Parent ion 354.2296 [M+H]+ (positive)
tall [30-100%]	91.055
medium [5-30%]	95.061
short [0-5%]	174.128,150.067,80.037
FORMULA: C20H27N5O
FRAGMENTS: 91.055 C7H7+; 80.037 C4H4N2+
DIAGNOSTIC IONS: 91.055 = benzyl/tropylium
SMILES: CN(C)c1cnc(C(=O)N(C)C2CCCN(Cc3ccccc3)C2)cn1
INSTRUMENT: Bruker timsTOF Pro 2
COLLISION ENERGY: 60 eV
CCS: 190.4
